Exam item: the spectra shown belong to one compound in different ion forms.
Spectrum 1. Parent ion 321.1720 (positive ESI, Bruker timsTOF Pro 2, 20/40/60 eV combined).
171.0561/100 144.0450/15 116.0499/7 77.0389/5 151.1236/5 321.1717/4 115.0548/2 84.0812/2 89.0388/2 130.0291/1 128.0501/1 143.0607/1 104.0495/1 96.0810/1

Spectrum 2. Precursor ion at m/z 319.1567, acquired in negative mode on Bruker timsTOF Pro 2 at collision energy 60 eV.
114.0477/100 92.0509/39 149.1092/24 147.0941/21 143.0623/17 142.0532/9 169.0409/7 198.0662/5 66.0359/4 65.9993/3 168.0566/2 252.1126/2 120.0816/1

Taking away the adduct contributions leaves 320.1647 from 321.1720 as [M+H]+; 320.1640 from 319.1567 as [M-H]-.
{"formula": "C19H20N4O", "fragments": "from the [M+H]+ precursor, 171.0561 C10H7N2O+; 151.1236 C9H15N2+; 144.0450 C9H6NO+; 116.0499 C8H6N+; 77.0389 C6H5+", "smiles": "O=C(c1c[nH]nc1-c1ccccc1)N1CCC(n2cccc2)CC1"}
